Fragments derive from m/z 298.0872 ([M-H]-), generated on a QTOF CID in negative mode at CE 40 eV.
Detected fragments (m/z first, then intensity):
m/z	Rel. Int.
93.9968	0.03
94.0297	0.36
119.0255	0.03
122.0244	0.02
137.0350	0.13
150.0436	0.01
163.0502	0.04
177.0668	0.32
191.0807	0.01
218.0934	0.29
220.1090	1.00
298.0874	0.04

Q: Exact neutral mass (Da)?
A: 299.0940
Q: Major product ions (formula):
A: 220.1090 C11H14N3O2-, 218.0934 C11H12N3O2-, 177.0668 C9H9N2O2-, 137.0350 C6H5N2O2-, 94.0297 C5H4NO-
Q: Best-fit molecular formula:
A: C12H17N3O4S
Q: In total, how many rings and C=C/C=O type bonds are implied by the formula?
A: 6
Q: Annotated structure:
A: CS(=O)(=O)N1CCC(CNC(=O)c2ncccc2O)C1
